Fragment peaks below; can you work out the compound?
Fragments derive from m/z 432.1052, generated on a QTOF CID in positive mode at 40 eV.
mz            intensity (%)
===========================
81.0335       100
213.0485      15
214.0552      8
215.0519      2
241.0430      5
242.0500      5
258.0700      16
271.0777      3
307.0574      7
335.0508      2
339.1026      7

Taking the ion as [M+H]+, the neutral mass is 432.1052 - 1.0073 = 431.0979 Da.
Elemental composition C20H21N3O4S2 (+1.3 ppm, RDBE 12), picked from 245 formulas within 10 ppm.
Reading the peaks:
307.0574 C14H15N2O2S2+, loss of C6H7NO2
258.0700 C13H12N3OS+, loss of C7H10O3S
241.0430 C13H9N2OS+, loss of C7H13NO3S
213.0485 C12H9N2S+, loss of C8H13NO4S
81.0335 C5H5O+, loss of C15H17N3O3S2
Thus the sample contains 2-{4-[1-(ethanesulfonyl)-2,3-dihydro-1H-indol-5-yl]-1,3-thiazol-2-yl}-N-[(furan-2-yl)methyl]acetamide (C20H21N3O4S2), drawn as CCS(=O)(=O)N1CCc2cc(-c3csc(CC(=O)NCc4ccco4)n3)ccc21.
